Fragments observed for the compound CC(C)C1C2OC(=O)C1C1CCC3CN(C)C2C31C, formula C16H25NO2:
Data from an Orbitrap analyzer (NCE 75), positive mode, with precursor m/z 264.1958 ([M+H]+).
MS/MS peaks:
s 30-100% | 264.1956 105.0694 70.0646 44.0492
m 5-30% | 218.1901 176.1431 145.1009 133.1008 122.0958 119.0850 108.0802 107.0850 95.0850 93.0694 91.0537 81.0694 79.0538 69.0694 67.0537 55.0539
